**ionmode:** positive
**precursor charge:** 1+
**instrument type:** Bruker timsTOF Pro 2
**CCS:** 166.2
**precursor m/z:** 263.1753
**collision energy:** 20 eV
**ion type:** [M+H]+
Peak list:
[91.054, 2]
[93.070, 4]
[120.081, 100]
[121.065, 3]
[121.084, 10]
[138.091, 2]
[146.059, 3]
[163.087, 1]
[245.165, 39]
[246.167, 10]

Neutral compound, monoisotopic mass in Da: 262.1681. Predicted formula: C15H22N2O2. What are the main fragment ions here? 245.165 C15H21N2O+, 120.081 C8H10N+, 93.070 C7H9+. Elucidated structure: O=C(NCc1ccccc1CO)NCC1CCCC1.
